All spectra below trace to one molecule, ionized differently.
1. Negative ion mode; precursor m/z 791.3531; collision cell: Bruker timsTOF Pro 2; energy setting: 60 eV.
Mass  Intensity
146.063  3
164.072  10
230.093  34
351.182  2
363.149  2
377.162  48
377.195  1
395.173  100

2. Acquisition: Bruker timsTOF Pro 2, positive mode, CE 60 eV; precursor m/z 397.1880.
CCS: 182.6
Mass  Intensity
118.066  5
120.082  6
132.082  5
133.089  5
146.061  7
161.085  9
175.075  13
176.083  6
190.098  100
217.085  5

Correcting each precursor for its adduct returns 396.1802 from 791.3531 as [2M-H]-, 396.1807 from 397.1880 as [M+H]+.
Q: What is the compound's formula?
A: C21H24N4O4
Q: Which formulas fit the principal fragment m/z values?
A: from the [M+H]+ precursor, 190.098 C10H12N3O+, 176.083 C9H10N3O+, 175.075 C11H11O2+, 146.061 C9H8NO+, 120.082 C8H10N+
Q: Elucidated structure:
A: Cc1nc2c(c(C)c1CCC(=O)Nc1cccc(CCC(=O)O)c1)c(=O)[nH]n2C
